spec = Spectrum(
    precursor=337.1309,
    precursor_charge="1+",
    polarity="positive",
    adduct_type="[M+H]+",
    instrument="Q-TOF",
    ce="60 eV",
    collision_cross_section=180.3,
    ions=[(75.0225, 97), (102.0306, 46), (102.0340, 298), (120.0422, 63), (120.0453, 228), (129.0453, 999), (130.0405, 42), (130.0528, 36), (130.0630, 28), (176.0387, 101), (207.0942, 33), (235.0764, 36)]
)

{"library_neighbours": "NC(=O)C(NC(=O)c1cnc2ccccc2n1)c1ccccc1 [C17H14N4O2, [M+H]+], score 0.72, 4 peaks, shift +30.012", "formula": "C18H16N4O3", "precursor_ion": "C18H17N4O3+", "fragments": "130.0528 C8H6N2+; 129.0453 C8H5N2+; 120.0453 C7H6NO+; 102.0340 C7H4N+; 75.0225 C6H3+", "smiles": "CNC(=O)c1cc(OC)ccc1NC(=O)c1cnc2ccccc2n1"}
